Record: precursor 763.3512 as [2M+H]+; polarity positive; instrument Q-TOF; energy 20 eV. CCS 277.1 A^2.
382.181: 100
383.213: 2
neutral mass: 381.1722
formula: C18H27N3O4S
